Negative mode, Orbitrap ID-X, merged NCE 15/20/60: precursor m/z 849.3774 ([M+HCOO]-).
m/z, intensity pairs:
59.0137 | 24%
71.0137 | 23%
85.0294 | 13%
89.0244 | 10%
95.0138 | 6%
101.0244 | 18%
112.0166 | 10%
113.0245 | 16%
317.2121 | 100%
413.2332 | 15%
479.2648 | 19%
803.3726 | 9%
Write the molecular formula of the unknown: C38H60O18. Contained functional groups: carboxylic acid; alcohol; glycoside. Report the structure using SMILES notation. C=C1CC23CCC4C(C)(C(=O)O)CCCC4(C)C2CCC1(OC1OC(CO)C(O)C(OC2OC(CO)C(O)C(O)C2O)C1OC1OC(CO)C(O)C(O)C1O)C3. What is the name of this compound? Rebaudioside B.
